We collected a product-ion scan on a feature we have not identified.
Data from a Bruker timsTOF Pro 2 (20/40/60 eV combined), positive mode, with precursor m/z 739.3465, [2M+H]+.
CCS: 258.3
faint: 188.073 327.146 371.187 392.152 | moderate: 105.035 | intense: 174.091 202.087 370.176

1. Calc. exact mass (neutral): 369.1689
2. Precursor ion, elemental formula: C40H47N6O8+
3. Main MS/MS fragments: 370.176 C20H24N3O4+; 202.087 C12H12NO2+; 174.091 C11H12NO+
4. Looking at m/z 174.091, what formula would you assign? C11H12NO+
5. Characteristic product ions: 105.035 = benzoyl
6. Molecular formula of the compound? C20H23N3O4
7. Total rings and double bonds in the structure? 11
8. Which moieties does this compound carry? amide; phenol; benzene ring; piperidine; pyrrolidine
9. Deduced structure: O=C(C1CCCN1C(=O)c1ccccc1)N1CCC(c2cc(O)no2)CC1
10. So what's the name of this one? 5-{1-[(2R)-1-benzoylpyrrolidine-2-carbonyl]piperidin-4-yl}-1,2-oxazol-3-ol
